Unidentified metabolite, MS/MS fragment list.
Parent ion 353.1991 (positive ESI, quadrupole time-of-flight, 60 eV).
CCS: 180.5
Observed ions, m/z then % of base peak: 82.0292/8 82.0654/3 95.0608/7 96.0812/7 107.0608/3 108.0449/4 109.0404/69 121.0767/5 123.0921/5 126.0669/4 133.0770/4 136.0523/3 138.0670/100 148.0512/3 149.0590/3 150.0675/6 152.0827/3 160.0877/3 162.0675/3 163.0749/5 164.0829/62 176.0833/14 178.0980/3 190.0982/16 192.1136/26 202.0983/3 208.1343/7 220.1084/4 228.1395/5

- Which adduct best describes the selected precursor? [M+H]+
- Give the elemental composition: C17H25FN4O3
- Proposed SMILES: COc1ccnc(N2CCC(C(=O)N3CCCC(F)(CO)C3)CC2)n1
- What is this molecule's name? {3-fluoro-1-[1-(4-methoxypyrimidin-2-yl)piperidine-4-carbonyl]piperidin-3-yl}methanol
